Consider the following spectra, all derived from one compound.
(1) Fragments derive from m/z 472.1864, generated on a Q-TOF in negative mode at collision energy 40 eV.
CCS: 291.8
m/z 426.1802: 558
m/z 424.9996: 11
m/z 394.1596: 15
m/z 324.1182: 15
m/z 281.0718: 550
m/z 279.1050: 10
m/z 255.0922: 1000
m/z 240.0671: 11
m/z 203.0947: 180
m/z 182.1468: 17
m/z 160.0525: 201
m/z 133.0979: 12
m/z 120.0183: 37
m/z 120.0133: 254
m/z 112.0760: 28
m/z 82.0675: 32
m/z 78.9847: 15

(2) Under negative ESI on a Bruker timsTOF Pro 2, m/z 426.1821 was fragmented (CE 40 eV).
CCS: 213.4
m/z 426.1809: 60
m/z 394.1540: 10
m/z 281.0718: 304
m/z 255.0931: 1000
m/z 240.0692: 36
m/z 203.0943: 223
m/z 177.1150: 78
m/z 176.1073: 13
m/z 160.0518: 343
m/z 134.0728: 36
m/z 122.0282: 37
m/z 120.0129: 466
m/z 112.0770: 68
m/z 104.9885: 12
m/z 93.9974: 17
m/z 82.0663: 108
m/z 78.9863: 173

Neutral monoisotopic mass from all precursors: 427.1882 from 472.1864 as [M+HCOO]-; 427.1894 from 426.1821 as [M-H]-.
- Neutral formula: C18H29N5O5S
- Determine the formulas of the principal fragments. from the [M+HCOO]- precursor, 426.1802 C18H28N5O5S-; 255.0922 C10H15N4O2S-; 203.0947 C10H11N4O-; 160.0525 C8H6N3O-; 120.0133 C3H6NO2S-
- Structure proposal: COCCC1COCCN1C(=O)Nc1ccc(N2CCN(S(C)(=O)=O)CC2)nc1
